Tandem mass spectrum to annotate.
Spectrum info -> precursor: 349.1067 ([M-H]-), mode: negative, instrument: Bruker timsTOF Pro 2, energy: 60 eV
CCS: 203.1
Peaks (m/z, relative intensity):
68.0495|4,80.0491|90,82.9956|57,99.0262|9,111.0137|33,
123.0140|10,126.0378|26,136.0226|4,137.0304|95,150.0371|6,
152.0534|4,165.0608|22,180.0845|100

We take [M-H]-, so the intact neutral weighs 349.1067 + 1.0073 = 350.1140 Da.
Of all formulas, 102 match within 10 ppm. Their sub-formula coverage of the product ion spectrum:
C14H15FN6O4 +0.3 ppm, 100%
C12H17F3N6OS +0.9 ppm, 100%
C13H22N2O7S -2.3 ppm, 100%
C11H16F2N6O5 -3.0 ppm, 100%
C17H22N2O2S2 +4.9 ppm, 100%
On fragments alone C17H22N2O2S2 and C14H15FN6O4 are a draw. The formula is C17H22N2O2S2 (+4.9 ppm, RDBE 8).
Candidate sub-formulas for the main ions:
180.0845 C10H14NS-, loss of C7H7NO2S
165.0608 C9H11NS-, loss of C8H10NO2S
137.0304 C7H7NS-, loss of C10H14NO2S
126.0378 C6H8NS-, loss of C11H13NO2S
111.0137 C5H5NS-, loss of C12H16NO2S
82.9956 C4H3S-, loss of C13H18N2O2S
80.0491 C5H6N-, loss of C12H15NO2S2
Compound: CC(C)c1csc(C2CCCN(Cc3ccsc3C(=O)O)C2)n1; Formula: C17H22N2O2S2
Chiral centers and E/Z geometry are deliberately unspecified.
